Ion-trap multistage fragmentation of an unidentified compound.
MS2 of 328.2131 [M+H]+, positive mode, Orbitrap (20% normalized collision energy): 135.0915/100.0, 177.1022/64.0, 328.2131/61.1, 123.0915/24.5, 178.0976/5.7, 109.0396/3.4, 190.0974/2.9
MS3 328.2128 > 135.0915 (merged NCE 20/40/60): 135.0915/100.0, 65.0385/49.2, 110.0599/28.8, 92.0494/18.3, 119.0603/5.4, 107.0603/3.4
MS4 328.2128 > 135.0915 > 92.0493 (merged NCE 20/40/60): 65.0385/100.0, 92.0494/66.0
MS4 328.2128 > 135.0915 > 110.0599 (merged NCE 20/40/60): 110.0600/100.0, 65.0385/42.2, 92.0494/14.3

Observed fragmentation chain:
C18H26N5O+ -(C10H15N3O)-> C8H11N2+ -(C2H5N)-> C6H6N+
Formula	C18H25N5O
Smiles	Cc1c(C(=O)NCc2ncccc2N(C)C)cnn1C1CCCC1
